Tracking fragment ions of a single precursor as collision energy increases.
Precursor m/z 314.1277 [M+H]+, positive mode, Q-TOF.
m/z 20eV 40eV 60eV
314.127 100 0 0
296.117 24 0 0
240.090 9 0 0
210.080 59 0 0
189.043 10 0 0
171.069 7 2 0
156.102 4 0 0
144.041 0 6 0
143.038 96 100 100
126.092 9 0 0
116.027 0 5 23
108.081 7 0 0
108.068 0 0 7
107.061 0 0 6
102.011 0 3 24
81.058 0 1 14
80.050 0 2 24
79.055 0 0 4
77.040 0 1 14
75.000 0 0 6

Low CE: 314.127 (C14H21ClN3O3+) most intense. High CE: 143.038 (C6H8ClN2+) most intense.
Question: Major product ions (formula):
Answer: 296.117 C14H19ClN3O2+; 210.080 C10H13ClN3+; 143.038 C6H8ClN2+; 81.058 C5H7N+; 80.050 C5H6N+; 77.040 C6H5+
Question: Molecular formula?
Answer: C14H20ClN3O3
Question: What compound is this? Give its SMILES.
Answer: Cc1nn(CC(=O)N(CC(C)C(=O)O)C2CC2)c(C)c1Cl
